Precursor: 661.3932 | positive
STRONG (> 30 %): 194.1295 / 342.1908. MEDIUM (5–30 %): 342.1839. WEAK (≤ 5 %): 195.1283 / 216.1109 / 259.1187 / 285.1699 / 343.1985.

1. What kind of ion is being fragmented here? [2M+Na]+
2. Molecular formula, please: C16H25N5O2
3. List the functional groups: tertiary amine, piperidine
4. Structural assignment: Cc1nnc(C2CCCN(Cc3nc(CC(C)C)no3)C2C)o1
5. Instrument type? Bruker timsTOF Pro 2
6. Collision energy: 60 eV
7. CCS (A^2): 240.0
